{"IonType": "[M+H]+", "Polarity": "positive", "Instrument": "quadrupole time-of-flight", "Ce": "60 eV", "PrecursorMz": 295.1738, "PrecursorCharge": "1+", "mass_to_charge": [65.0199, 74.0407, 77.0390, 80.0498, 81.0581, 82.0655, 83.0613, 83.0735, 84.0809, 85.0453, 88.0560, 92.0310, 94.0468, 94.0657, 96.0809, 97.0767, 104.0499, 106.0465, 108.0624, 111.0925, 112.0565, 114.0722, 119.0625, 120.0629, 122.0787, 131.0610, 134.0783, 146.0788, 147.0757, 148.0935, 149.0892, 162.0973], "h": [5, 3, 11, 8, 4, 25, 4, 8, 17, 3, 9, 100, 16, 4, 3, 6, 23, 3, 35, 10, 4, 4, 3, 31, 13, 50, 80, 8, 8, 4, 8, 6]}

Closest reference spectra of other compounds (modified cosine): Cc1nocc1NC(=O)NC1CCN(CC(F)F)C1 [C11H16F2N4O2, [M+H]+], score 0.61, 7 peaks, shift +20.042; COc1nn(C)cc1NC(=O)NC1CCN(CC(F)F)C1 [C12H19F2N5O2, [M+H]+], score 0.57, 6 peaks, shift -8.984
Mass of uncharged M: 294.1656
Possible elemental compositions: C15H20F2N4 (+3.1 ppm), C8H23N8O2P (-5.6 ppm), C12H24F2N4S (-8.3 ppm), C14H22N4O3 (-9.1 ppm); 17 CHNOPSFCl formulas within 10 ppm
What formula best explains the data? C15H20F2N4
Please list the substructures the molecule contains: tertiary amine; benzene ring; imidazole
Tentative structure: FC(F)CN1CCCN(Cc2nc3ccccc3[nH]2)CC1
